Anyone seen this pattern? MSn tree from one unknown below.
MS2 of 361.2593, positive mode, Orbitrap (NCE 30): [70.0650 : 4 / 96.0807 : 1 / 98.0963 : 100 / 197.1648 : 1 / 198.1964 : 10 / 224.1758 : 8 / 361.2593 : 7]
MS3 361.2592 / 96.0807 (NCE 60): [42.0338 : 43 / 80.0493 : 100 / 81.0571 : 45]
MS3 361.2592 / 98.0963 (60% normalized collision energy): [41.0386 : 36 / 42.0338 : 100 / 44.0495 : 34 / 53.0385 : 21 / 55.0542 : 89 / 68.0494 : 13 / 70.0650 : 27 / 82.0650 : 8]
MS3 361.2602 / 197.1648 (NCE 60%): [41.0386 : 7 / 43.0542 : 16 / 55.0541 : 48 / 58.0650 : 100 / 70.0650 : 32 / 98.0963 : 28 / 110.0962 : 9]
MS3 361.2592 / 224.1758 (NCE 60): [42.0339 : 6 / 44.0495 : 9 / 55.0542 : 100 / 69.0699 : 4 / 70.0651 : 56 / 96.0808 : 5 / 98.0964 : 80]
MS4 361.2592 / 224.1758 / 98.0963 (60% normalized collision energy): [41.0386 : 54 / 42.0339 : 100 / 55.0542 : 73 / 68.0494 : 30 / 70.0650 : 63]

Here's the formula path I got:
C20H33N4O2+, minus C14H23N3O2 gives C6H10N+
C20H33N4O2+, minus C14H21N3O2 gives C6H12N+
C20H33N4O2+, minus C9H12N2O gives C11H21N2O+
C20H33N4O2+, minus C8H11NO gives C12H22N3O+, minus C6H10N2O gives C6H12N+
Precursor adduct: [M+H]+. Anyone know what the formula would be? C20H32N4O2. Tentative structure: COCc1cccc(NC(=O)NC2CCN(C3CCN(C)CC3)CC2)c1.
